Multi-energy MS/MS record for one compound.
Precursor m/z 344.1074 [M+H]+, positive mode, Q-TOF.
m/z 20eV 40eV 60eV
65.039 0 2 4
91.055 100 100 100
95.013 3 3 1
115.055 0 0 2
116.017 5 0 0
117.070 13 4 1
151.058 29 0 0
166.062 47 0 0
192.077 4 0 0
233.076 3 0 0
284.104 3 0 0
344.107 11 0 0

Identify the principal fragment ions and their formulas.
166.062 C7H8N3O2+; 151.058 C9H11S+; 91.055 C7H7+
What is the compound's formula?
C17H17N3O3S
What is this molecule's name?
2-(benzylsulfanyl)-N-{[5-(furan-2-yl)-1,2,4-oxadiazol-3-yl]methyl}propanamide
Compound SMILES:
CC(SCc1ccccc1)C(=O)NCc1noc(-c2ccco2)n1
